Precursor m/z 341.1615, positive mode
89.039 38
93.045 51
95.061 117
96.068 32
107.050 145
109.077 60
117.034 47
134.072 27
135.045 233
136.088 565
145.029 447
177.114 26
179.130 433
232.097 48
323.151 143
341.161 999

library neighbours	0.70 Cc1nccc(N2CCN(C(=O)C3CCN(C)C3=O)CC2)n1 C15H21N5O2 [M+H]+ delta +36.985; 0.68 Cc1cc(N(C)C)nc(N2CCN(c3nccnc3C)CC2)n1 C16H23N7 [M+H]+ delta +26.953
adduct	[M+H]+
candidate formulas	C18H20N4O3 (+2.0 ppm), C10H24N6O5S (+3.9 ppm), C12H21N8O2P (+5.0 ppm); 50 CHNOPSFCl formulas within 10 ppm
formula	C18H20N4O3
precursor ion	C18H21N4O3+
neutral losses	H2O (water) to 323.151
groups	carboxylic acid, amide, benzene ring, piperazine
smiles	O=C(Cc1ccc(C(=O)O)cc1)N1CCN(c2nccnc2C)CC1
instrument	Bruker timsTOF Pro 2
collision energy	20/40/60 eV combined
ccs	168.3
